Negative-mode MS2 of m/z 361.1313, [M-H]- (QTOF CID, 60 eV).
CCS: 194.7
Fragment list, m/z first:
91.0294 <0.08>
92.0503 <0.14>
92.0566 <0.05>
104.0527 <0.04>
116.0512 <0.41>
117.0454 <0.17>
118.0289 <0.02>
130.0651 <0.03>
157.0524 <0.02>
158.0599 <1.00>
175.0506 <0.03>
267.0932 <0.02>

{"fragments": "117.0454 C7H5N2-; 116.0512 C8H6N-; 104.0527 C7H6N-; 92.0503 C6H6N-; 91.0294 C5H3N2-", "formula": "C20H18N4O3", "rdbe": "14", "smiles": "N(C)C(=O)c1ccccc1NC(=O)c1nn(-c2ccccc2)c(C)cc1=O"}
